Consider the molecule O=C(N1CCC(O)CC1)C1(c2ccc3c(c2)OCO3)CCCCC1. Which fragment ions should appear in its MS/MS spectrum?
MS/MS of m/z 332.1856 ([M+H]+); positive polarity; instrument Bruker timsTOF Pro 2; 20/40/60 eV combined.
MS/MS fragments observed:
below 5% at m/z 77.039 [C6H5+]; 79.054 [C6H7+]; 84.081 [C5H10N+]; 102.092 [C5H12NO+]; 105.034 [C7H5O+]; 131.050 [C9H7O+]; 145.065 [C10H9O+].
5-30% at m/z 81.070 [C6H9+]; 173.097 [C12H13O+].
above 30% of base peak at m/z 135.045 [C8H7O2+]; 203.107 [C13H15O2+]; 332.186 [C19H26NO4+].
CCS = 175.4
